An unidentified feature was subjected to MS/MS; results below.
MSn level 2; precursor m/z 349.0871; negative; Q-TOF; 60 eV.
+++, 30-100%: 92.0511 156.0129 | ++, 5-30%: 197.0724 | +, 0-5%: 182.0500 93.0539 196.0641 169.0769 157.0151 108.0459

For [M-H]- the neutral molecule weighs 349.0871 + 1.0073 = 350.0944.
Within 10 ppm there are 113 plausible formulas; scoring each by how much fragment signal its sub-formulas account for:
C14H12F2N6O3 +1.4 ppm, 100%
C16H18N2O5S +2.1 ppm, 100%
C18H15N4O2P +3.2 ppm, 100%
The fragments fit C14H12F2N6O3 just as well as C16H18N2O5S, but the true formula is C16H18N2O5S (+2.1 ppm, RDBE 9).
Explaining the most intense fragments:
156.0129 C6H6NO2S-, loss of C10H11NO3
92.0511 C6H6N-, loss of C10H11NO5S
It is 3-(6-methylpyridine-3-sulfonamido)-2-(propan-2-yloxy)benzoic acid, C16H18N2O5S; SMILES string Cc1ccc(S(=O)(=O)Nc2cccc(C(=O)O)c2OC(C)C)cn1.
